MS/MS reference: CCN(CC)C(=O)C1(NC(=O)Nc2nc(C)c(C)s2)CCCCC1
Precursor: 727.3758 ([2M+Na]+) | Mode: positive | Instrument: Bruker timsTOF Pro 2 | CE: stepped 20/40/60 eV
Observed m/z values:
mass RelativeIntensity
151.0300 0.071
221.1622 0.766
247.1434 0.240
302.0932 0.155
375.1827 1.000
727.3685 0.067
CCS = 282.9
